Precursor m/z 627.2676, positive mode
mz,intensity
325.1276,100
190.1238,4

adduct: [2M+Na]+
formula: C15H18N4O3
precursor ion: C30H36N8NaO6+
smiles: O=C(c1ccnc2c1ncn2C)N1CCOC2(CCOC2)C1
instrument: Bruker timsTOF Pro 2
collision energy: 60 eV
ccs: 242.3
